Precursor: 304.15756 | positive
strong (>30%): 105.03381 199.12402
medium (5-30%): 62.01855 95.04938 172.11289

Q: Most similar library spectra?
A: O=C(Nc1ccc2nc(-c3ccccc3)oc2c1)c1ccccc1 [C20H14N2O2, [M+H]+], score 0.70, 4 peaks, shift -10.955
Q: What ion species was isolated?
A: [M]+
Q: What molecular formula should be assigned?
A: C20H20N2O
Q: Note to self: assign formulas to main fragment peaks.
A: 199.12402 C13H15N2+; 172.11289 C12H14N+; 105.03381 C7H5O+
Q: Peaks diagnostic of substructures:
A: 105.03381 = benzoyl
Q: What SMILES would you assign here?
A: Cc1c(C)n2c3c(cc(NC(=O)c4ccccc4)cc13)CCC2
Q: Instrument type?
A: Orbitrap ID-X
Q: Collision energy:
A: NCE 60
